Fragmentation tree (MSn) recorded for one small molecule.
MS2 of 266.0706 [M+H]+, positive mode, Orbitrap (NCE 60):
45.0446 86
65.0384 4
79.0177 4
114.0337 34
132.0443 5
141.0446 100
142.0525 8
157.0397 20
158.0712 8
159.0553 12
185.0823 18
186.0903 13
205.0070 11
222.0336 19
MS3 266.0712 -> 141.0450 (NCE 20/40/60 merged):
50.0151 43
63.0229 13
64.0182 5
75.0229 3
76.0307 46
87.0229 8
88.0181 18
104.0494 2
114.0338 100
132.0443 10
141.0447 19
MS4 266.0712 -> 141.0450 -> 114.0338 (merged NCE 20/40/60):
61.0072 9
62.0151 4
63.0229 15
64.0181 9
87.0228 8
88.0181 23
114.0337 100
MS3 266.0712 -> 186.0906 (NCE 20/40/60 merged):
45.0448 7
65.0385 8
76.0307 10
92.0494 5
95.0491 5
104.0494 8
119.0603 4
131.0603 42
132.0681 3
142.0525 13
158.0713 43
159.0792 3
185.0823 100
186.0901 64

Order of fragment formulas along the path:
C10H12N5O2S+ -(H2NO2S)-> C10H10N4+
{"formula": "C10H11N5O2S", "class": "Benzenesulfonamides", "smiles": "Nc1cc(Nc2ccc(S(N)(=O)=O)cc2)ncn1", "name": "4-[(6-AMINO-4-PYRIMIDINYL)AMINO]BENZENESULFONAMIDE"}
